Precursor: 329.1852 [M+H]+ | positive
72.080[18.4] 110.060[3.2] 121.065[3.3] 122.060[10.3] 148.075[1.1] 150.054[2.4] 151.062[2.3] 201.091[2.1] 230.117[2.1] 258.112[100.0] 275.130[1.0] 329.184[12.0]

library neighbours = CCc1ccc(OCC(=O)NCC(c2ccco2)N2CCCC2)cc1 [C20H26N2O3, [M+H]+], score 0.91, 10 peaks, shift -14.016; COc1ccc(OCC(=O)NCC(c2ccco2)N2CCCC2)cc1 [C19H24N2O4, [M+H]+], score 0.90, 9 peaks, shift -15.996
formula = C19H24N2O3
fragments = 258.112 C15H16NO3+; 122.060 C7H8NO+; 121.065 C8H9O+; 110.060 C6H8NO+; 72.080 C4H10N+
smiles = Cc1ccc(OCC(=O)NCC(c2ccco2)N2CCCC2)cc1
instrument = Orbitrap ID-X
collision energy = 20% (normalized)
